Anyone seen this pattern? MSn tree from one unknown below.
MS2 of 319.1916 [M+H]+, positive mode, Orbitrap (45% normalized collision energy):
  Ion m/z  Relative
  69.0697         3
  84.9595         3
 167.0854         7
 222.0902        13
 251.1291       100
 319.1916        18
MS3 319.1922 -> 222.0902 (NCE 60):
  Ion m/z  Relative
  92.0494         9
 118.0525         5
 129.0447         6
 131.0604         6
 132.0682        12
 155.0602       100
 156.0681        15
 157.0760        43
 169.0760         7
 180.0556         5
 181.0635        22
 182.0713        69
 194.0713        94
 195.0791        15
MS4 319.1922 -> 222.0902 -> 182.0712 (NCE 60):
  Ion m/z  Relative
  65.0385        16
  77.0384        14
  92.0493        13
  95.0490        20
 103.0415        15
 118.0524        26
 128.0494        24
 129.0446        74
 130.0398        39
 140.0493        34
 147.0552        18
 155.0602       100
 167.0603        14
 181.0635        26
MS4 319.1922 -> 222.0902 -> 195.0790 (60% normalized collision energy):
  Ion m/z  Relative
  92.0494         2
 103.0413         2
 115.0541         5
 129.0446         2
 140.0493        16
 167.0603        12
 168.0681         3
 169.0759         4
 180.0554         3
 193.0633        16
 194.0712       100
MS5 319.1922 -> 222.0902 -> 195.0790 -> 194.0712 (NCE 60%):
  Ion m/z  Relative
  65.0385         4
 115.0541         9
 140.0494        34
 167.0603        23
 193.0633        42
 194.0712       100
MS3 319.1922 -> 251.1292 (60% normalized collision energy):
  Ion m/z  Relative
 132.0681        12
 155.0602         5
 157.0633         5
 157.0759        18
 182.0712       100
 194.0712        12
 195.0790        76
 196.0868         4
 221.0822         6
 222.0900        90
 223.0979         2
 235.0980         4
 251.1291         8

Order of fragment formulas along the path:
C20H23N4+ -(C7H13)-> C13H10N4+ -(C2H2N)-> C11H8N3+
C20H23N4+ -(C7H13)-> C13H10N4+ -(CHN)-> C12H9N3+ -(H)-> C12H8N3+
C20H23N4+ -(C5H8)-> C15H15N4+
FORMULA: C20H22N4
SMILES: CCCc1cc(NC2CCCC2)n2c(nc3ccccc32)c1C#N
